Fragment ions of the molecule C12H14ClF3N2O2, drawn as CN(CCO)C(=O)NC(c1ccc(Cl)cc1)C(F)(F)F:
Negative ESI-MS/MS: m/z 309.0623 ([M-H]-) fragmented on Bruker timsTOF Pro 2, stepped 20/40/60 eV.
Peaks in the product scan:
big peaks (over 30%): 309.061 213.988 168.002
mid-size peaks (5 to 30%): 188.008 233.994 221.049 289.056 135.996
CCS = 173.9
